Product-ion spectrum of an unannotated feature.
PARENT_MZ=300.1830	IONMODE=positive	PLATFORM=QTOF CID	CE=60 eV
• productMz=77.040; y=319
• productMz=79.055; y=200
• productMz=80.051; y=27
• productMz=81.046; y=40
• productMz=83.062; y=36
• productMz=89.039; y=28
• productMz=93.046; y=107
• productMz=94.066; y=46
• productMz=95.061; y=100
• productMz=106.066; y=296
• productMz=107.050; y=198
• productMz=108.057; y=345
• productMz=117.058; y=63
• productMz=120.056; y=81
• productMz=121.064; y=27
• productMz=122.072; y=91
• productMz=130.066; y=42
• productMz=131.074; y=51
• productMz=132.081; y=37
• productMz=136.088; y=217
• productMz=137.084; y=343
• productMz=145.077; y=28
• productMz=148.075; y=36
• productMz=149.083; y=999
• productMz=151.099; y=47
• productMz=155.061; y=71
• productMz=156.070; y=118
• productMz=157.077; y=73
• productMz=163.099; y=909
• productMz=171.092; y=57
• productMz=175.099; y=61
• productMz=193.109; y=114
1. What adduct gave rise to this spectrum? [M+H]+
2. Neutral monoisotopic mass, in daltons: 299.1746
3. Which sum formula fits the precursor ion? C16H22N5O+
4. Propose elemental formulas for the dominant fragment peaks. 163.099 C8H11N4+, 149.083 C7H9N4+, 137.084 C6H9N4+, 108.057 C5H6N3+, 77.040 C6H5+
5. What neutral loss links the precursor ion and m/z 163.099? C8H11NO
6. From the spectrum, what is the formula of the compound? C16H21N5O
7. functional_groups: aniline nitrogen, pyridine, morpholine, pyrimidine
8. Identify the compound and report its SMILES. Cc1cccc(CN(C)c2ccnc(N3CCOCC3)n2)n1
